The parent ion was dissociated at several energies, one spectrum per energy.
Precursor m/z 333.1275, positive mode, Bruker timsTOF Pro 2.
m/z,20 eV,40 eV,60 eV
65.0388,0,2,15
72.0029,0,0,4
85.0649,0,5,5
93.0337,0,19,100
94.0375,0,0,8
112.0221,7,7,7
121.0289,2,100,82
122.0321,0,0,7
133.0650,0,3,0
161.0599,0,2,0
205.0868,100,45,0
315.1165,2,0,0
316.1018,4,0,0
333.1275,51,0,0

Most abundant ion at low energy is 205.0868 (C12H13O3+); at high energy it is 93.0337 (C6H5O+).
adduct	[M+H]+
fragments	205.0868 C12H13O3+; 121.0289 C7H5O2+; 93.0337 C6H5O+; 65.0388 C5H5+
formula	C17H20N2O3S
smiles	Cc1csc(CNC(=O)c2cccc(OCC3CCCO3)c2)n1
